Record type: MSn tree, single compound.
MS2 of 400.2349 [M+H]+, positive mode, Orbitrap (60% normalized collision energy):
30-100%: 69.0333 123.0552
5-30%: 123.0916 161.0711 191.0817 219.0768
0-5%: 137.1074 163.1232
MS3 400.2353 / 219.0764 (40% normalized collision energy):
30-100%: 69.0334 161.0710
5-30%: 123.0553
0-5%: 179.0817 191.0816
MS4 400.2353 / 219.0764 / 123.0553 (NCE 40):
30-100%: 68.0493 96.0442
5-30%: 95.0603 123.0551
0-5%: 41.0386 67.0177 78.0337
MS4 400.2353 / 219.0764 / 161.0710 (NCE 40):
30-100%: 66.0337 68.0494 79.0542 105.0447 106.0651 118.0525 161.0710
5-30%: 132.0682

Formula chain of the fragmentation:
C21H30N5O3+, minus C10H19N3 gives C11H11N2O3+, minus C5H4O2 gives C6H7N2O+
C21H30N5O3+, minus C10H19N3 gives C11H11N2O3+, minus C2H2O2 gives C9H9N2O+
FORMULA	C21H29N5O3
NAME	N-[6-({METHYL[3-(1,3,5-TRIMETHYL-1H-PYRAZOL-4-YL)PROPYL]CARBAMOYL}METHOXY)PYRIDIN-3-YL]CYCLOPROPANECARBOXAMIDE
SMILES	Cc1nn(C)c(C)c1CCCN(C)C(=O)COc1ccc(NC(=O)C2CC2)cn1
